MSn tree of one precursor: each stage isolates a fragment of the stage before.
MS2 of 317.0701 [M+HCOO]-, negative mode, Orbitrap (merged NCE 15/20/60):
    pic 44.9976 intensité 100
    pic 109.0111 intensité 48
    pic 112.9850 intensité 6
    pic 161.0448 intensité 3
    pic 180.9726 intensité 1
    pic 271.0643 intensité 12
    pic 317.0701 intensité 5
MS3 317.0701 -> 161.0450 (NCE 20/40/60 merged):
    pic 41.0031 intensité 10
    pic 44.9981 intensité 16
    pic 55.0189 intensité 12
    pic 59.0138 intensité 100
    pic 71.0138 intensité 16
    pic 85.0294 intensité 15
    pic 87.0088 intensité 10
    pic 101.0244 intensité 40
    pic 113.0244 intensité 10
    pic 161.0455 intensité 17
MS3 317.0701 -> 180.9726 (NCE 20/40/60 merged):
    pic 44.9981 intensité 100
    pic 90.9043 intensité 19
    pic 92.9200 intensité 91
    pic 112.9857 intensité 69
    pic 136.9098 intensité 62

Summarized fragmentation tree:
C13H17O7S- -(C7H8O2S)-> C6H9O5-
{"formula": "C12H16O5S", "class": "Organosulfur compounds > Thioethers", "smiles": "OCC1OC(Sc2ccccc2)C(O)C(O)C1O", "name": "Phenyl beta-D-thiogalactopyranoside"}
